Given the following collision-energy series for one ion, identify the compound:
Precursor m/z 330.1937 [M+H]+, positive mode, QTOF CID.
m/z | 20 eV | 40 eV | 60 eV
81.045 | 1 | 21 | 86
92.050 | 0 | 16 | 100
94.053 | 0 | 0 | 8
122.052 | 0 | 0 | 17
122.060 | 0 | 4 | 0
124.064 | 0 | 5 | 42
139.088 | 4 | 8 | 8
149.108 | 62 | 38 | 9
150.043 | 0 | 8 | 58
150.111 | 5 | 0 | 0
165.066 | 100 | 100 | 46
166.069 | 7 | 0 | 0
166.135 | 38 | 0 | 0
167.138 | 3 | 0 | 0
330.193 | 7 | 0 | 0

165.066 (C8H9N2O2+) is most intense at low collision energy but is overtaken by 92.050 (C6H6N+) at high collision energy.
MS2 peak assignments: 166.135 C9H16N3+; 165.066 C8H9N2O2+; 149.108 C9H13N2+; 92.050 C6H6N+; 81.045 C4H5N2+
Identify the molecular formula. C17H23N5O2
Enter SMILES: COc1ccc(C)nc1NC(=O)NCc1ccn(C2CCCC2)n1
Identify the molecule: 3-[(1-cyclopentyl-1H-pyrazol-3-yl)methyl]-1-(3-methoxy-6-methylpyridin-2-yl)urea
